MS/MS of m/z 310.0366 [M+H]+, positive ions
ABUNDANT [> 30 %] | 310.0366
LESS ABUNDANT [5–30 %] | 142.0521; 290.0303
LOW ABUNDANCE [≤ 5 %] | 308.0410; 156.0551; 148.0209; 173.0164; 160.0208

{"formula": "C12H6F3N5S", "neutral_losses": "FH (hydrogen fluoride) to 290.0303", "name": "3-[3-(trifluoromethyl)[1,2,4]triazolo[3,4-b][1,3,4]thiadiazol-6-yl]-1H-indole", "smiles": "FC(F)(F)c1nnc2sc(-c3c[nH]c4ccccc34)nn12", "instrument": "Orbitrap ID-X", "collision_energy": "20% (normalized)"}
